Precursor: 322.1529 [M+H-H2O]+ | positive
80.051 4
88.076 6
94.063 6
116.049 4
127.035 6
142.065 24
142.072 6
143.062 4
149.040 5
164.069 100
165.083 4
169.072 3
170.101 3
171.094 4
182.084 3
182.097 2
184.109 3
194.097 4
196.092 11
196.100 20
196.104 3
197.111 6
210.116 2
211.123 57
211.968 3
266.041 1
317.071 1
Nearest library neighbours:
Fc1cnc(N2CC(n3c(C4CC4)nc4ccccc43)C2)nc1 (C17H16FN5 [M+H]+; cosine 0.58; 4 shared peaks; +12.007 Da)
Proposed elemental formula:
C17H20F3N3O
Substructure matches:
alcohol; tertiary amine; benzene ring; pyridine; pyrrolidine; trifluoromethyl
What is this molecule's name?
[2-({[1-(2,2,2-trifluoroethyl)pyrrolidin-3-yl]methyl}amino)quinolin-3-yl]methanol
Top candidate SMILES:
C1C(CNc2nc3ccccc3cc2CO)CCN1CC(F)(F)F
Which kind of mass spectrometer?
Bruker timsTOF Pro 2
CE:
40 eV
Collision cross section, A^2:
166.2
